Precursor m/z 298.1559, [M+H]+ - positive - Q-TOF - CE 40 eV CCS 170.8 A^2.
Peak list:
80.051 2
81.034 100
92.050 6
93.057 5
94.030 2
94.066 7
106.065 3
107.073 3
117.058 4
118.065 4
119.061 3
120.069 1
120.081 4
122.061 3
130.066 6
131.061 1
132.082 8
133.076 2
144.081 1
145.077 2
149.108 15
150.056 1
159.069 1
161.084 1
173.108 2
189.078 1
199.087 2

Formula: C17H19N3O2
Smiles: O=C1CC(NCc2ccco2)C(c2cccnc2)N1C1CC1
